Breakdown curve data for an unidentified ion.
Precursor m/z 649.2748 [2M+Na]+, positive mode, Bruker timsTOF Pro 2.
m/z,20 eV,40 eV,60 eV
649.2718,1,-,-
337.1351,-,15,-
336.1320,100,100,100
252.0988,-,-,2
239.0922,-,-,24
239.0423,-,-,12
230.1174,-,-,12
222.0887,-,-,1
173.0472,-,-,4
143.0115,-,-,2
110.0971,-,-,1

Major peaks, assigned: 336.1320 C17H19N3NaO3+, 239.0423 C11H8N2NaO3+, 230.1174 C14H16NO2+
Anyone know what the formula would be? C17H19N3O3
Canonical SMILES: Cc1nc(COc2ccccc2C(=O)N2CC3CCC2C3)no1
